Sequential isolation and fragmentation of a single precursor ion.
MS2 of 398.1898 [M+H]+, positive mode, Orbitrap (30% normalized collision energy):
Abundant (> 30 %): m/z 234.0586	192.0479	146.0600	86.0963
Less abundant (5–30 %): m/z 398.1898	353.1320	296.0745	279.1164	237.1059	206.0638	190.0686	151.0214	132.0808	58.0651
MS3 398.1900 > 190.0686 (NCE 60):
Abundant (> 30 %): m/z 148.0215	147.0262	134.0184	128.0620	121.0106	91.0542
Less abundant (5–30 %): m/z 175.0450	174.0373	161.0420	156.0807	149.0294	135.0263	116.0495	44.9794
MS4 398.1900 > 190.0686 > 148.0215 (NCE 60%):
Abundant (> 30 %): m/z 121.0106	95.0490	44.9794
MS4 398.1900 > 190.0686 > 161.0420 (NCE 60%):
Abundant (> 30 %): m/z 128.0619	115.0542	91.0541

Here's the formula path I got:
C22H28N3O2S+ -(C11H16N2O2)-> C11H12NS+ -(C3H6)-> C8H6NS+
C22H28N3O2S+ -(C11H16N2O2)-> C11H12NS+ -(CH3N)-> C10H9S+
{"formula": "C22H27N3O2S", "smiles": "CCNC(C)CNC(=O)c1ccccc1SCC(=O)N1CCc2ccccc21"}
